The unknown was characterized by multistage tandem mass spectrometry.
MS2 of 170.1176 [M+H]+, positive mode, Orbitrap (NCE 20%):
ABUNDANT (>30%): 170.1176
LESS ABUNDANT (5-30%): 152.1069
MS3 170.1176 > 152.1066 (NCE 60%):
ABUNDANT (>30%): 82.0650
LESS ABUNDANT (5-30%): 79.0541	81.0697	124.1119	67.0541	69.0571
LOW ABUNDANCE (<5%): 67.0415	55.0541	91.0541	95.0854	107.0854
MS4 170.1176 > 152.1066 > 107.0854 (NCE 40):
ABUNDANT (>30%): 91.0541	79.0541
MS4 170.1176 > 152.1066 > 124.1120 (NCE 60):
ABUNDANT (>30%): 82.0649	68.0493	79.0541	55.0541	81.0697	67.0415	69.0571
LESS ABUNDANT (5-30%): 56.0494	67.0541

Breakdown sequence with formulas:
C9H16NO2+ -(H2O)-> C9H14NO+ -(CH3NO)-> C8H11+
C9H16NO2+ -(H2O)-> C9H14NO+ -(CO)-> C8H14N+
FORMULA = C9H15NO2
SMILES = O=C(O)C1CCC2CCNC2C1
